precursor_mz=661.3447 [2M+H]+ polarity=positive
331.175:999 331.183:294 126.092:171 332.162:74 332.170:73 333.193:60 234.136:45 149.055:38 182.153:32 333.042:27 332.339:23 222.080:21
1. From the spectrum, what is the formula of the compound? C17H22N4O3
2. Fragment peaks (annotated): 331.175 C17H23N4O3+, 126.092 C7H12NO+
3. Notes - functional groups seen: amide; secondary amine; benzene ring; pyrrolidine
4. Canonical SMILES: Cc1noc(COc2ccc(NC(=O)CCC3CCNC3)cc2)n1
5. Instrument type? Bruker timsTOF Pro 2
6. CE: 40 eV
7. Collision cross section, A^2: 238.4
